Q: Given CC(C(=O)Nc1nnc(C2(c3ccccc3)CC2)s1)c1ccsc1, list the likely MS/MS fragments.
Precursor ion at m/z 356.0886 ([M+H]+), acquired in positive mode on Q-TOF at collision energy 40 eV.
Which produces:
small peaks (≤ 5 %) at m/z 246.0512.
mid-size peaks (5–30 %) at m/z 115.0548 [C9H7+] 117.0702 [C9H9+] 130.0658 142.0655 143.0734 147.0266 148.0224 149.0425 176.0537 215.0155 [C10H5N3OS+] 220.0730.
big peaks (> 30 %) at m/z 111.0266 [C6H7S+] 189.0364 218.0755 [C11H12N3S+] 244.0546 [C12H10N3OS+].
CCS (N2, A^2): 186.0
